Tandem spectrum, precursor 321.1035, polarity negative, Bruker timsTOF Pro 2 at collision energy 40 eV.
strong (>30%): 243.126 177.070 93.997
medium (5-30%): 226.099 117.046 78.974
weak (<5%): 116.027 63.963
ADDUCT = [M-H]-
FORMULA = C14H18N4O3S
SMILES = CS(=O)(=O)NC1CCCN(C(=O)c2n[nH]c3ccccc23)C1
